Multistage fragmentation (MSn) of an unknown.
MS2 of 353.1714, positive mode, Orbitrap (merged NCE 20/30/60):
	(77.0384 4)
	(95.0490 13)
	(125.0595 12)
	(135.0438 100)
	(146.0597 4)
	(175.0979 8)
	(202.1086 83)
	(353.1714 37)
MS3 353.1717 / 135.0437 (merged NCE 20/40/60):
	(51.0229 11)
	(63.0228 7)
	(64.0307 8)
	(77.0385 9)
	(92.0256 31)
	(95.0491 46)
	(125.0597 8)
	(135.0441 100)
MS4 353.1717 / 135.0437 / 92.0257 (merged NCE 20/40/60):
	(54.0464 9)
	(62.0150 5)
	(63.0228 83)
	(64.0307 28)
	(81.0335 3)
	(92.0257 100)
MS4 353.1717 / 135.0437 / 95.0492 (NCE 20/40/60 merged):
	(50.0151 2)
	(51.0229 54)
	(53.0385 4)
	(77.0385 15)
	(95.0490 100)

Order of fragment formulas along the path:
C18H21N6O2+, minus C10H14N6 gives C8H7O2+, minus C2H3O gives C6H4O+
C18H21N6O2+, minus C10H14N6 gives C8H7O2+, minus C2O gives C6H7O+
adduct: [M+H]+
formula: C18H20N6O2
smiles: c1n[nH]c2c1CN(C(=O)c1ccc(OC)cc1)CC2c1n[nH]c(CC)n1
